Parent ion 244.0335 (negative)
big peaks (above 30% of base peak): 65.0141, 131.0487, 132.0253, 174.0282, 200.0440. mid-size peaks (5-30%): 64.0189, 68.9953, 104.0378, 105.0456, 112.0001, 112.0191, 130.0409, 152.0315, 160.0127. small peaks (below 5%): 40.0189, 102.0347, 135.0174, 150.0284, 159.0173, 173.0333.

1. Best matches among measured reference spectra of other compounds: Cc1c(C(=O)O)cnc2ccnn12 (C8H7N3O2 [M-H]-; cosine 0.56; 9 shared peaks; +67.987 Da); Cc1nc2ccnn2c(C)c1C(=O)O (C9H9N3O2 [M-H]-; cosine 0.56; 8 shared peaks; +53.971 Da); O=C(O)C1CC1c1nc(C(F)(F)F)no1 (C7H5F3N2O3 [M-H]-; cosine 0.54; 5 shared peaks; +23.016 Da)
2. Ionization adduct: [M-H]-
3. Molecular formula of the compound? C9H6F3N3O2
4. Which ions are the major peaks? 200.0440 C8H5F3N3-; 131.0487 C7H5N3-; 130.0409 C7H4N3-; 68.9953 CF3-
5. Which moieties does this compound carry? carboxylic acid; pyrazole; pyrimidine; trifluoromethyl
6. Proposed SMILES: Cc1cc(C(=O)O)n2nc(C(F)(F)F)cc2n1
7. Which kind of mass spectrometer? Orbitrap ID-X
8. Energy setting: 60% (normalized)
